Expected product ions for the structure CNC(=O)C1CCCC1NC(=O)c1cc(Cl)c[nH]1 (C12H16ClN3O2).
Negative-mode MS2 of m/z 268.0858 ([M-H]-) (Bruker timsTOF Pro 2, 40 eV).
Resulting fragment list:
Intense (over 30%): 99.996,143.002 | Moderate (5 to 30%): 110.061,124.991 | Faint (up to 5%): 98.987,126.983,268.088
CCS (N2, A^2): 160.8
